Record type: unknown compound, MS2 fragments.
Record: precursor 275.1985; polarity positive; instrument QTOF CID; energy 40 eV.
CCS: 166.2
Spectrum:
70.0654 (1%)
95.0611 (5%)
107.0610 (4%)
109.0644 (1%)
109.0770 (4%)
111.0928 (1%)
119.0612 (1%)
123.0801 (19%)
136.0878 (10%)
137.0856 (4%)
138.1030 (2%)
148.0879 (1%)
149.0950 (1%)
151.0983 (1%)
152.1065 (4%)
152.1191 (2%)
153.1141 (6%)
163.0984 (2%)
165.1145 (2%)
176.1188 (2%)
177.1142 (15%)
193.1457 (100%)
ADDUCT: [M+H]+
FORMULA: C14H22N6
GROUPS: aniline nitrogen, pyrazole, pyrimidine
NAME: N4,N4,6-trimethyl-N2-[1-(4-methyl-1H-pyrazol-1-yl)propan-2-yl]pyrimidine-2,4-diamine
SMILES: Cc1cnn(CC(C)Nc2nc(C)cc(N(C)C)n2)c1
